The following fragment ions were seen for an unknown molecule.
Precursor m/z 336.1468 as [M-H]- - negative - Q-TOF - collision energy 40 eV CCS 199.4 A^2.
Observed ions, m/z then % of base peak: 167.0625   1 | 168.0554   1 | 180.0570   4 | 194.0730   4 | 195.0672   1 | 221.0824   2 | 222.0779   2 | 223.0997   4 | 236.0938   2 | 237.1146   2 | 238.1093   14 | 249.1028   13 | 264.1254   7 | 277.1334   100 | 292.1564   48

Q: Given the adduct [M-H]-, what is the neutral mass? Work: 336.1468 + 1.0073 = 337.1541 Da.
Mass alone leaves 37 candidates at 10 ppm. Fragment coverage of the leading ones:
C9H21FN9O2P +0.3 ppm, 100%
C18H19N5O2 +0.6 ppm, 100%
C10H23N7O4S +2.5 ppm, 100%
Coverage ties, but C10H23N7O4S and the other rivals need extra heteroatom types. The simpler C18H19N5O2 is right (+0.6 ppm; RDBE 12).
Product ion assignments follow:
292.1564 C17H18N5-, loss of carbon dioxide (CO2)
264.1254 C15H14N5-, loss of C3H4O2
238.1093 C13H12N5-, loss of C5H6O2
223.0997 C13H11N4-, loss of C5H7NO2
180.0570 C11H6N3-, loss of C7H12N2O2
What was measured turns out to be Cc1nn(C)c2nc(C=Cc3cnn(C4CCC4)c3)cc(C(=O)O)c12, i.e. C18H19N5O2.
